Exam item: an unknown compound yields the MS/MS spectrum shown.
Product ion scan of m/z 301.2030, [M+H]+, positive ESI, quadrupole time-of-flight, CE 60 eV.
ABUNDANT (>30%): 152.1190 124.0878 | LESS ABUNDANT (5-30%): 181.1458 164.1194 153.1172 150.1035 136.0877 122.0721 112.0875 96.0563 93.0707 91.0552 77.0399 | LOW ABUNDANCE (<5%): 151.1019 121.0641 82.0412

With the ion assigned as [M+H]+, the free molecule has mass 301.2030 - 1.0073 = 300.1957.
Of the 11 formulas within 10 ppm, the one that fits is C17H24N4O (+2.4 ppm, RDBE 8).
Top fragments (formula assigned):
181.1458 C9H17N4+, loss of C8H8O
164.1194 C9H14N3+, loss of C8H11NO
153.1172 C9H15NO+, loss of C8H10N3
152.1190 C8H14N3+, loss of C9H11NO
150.1035 C8H12N3+, loss of C9H13NO
136.0877 C7H10N3+, loss of C10H15NO
124.0878 C6H10N3+, loss of C11H15NO
112.0875 C5H10N3+, loss of C12H15NO
77.0399 C6H5+, loss of C11H20N4O
Annotated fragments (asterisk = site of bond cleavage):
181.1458 *N1CCCC(c2nncn2CC)C1
164.1194 *CCCC(C*)c1nncn1CC
112.0875 *C(*)c1nncn1CC
77.0399 *CC1C=CC(*)C1
Best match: n1ncn(CC)c1C1CCCN(C(=O)C2CC3C=CC2C3)C1 [C17H24N4O]
